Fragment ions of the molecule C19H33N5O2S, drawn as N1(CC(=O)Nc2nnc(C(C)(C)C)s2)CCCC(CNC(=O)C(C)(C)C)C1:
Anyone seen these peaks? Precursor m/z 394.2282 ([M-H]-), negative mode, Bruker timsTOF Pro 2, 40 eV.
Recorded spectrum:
156.0598=54 [C6H10N3S-]  209.1657=9 [C12H21N2O-]  279.1824=100  394.2274=40 [C19H32N5O2S-]
